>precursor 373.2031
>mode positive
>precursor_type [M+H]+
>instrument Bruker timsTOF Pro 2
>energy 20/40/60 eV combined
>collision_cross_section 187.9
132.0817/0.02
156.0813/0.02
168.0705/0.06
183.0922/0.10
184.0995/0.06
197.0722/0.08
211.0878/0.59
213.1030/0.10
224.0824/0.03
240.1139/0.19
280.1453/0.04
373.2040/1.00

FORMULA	C23H24N4O
SMILES	c1cccc(N(C)c2ccc(C(=O)N3CCC(Nc4ccccc4)C3)cn2)c1
